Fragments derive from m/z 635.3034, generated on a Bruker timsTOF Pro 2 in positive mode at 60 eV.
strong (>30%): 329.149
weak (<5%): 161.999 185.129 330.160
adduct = [2M+Na]+
formula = C16H22N2O4
precursor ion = C32H44N4NaO8+
groups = urea, benzene ring
smiles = O=C(NCCc1ccc2c(c1)OCCO2)NCC1CCOC1
